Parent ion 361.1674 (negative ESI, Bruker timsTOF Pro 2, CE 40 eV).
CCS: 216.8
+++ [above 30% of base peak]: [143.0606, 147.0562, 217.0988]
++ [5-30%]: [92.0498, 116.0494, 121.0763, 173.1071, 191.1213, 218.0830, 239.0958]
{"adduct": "[M-H]-", "formula": "C21H22N4O2", "smiles": "CCCC(=O)Nc1cccc(NC(=O)c2cnn(-c3ccccc3)c2)c1C"}
